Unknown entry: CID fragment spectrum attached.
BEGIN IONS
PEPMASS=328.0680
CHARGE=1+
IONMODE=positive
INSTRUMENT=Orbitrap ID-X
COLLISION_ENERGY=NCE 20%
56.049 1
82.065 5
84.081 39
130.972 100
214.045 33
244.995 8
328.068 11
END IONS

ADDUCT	[M+H]+
FORMULA	C14H15ClFN3OS
GROUPS	tertiary amine, piperidine, thiophene, pyrimidine, aryl fluoride, aryl chloride
SMILES	Clc1ccc(CN2CCC(Oc3ncc(F)cn3)CC2)s1
